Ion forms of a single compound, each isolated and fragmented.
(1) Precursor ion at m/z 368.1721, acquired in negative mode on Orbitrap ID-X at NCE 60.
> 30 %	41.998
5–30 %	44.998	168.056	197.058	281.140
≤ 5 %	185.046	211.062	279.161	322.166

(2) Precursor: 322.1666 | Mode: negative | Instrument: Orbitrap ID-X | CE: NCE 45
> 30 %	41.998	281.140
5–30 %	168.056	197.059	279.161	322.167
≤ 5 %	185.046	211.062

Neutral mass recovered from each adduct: 323.1739 from 368.1721 as [M+HCOO]-, 323.1739 from 322.1666 as [M-H]-.
From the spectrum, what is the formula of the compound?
C18H21N5O
For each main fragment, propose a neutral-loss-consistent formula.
from the [M+HCOO]- precursor, 322.166 C18H20N5O-; 281.140 C16H17N4O-; 211.062 C11H7N4O-; 168.056 C10H6N3-
2D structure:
Cc1nnc(-c2nnc(NCC3CCCCC3)c3ccccc23)o1
Identify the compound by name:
N-(CYCLOHEXYLMETHYL)-4-(5-METHYL-1,3,4-OXADIAZOL-2-YL)PHTHALAZIN-1-AMINE
